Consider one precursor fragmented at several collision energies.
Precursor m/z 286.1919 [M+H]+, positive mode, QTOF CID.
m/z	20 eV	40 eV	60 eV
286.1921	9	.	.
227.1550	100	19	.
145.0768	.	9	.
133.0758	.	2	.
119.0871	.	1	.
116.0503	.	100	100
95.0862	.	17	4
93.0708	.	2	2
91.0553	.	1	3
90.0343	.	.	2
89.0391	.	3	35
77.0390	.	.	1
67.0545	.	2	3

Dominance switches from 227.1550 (C15H19N2+) to 116.0503 (C8H6N+) across the collision energy range.
What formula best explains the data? C17H23N3O. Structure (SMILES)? N#Cc1ccc(CNC(CC(N)=O)C2CCCCC2)cc1.
